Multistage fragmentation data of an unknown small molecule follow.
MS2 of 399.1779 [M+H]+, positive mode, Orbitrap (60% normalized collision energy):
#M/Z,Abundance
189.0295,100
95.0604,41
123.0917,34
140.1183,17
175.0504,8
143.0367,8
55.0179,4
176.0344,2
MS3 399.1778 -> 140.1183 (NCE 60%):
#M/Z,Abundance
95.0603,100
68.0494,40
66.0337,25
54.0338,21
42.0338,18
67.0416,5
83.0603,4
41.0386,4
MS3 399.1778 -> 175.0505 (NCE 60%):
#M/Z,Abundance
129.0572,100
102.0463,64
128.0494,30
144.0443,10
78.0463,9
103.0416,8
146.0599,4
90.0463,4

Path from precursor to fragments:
C19H23N6O4+ -(C12H9N3O4)-> C7H14N3+
C19H23N6O4+ -(C10H16N4O2)-> C9H7N2O2+
Q: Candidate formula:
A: C19H22N6O4
Q: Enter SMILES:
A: Cc1[nH]ncc1CCCNC(=O)CCNC(=O)c1cc2cccc([N+](=O)[O-])c2[nH]1
